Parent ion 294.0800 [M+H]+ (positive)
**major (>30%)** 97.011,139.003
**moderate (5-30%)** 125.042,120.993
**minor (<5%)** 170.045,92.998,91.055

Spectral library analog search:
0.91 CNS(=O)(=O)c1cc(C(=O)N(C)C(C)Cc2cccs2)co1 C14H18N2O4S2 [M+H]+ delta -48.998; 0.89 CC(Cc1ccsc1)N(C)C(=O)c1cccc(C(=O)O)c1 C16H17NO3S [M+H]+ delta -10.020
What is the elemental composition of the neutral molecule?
C14H15NO4S
What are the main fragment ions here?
170.045 C7H8NO4+, 139.003 C6H3O4+, 125.042 C7H9S+, 120.993 C6HO3+, 97.011 C5H5S+, 92.998 C5HO2+
Compound:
5-{methyl[1-(thiophen-3-yl)propan-2-yl]carbamoyl}furan-3-carboxylic acid
SMILES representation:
CC(Cc1ccsc1)N(C)C(=O)c1cc(C(=O)O)co1
Instrument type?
Bruker timsTOF Pro 2
Which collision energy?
40 eV
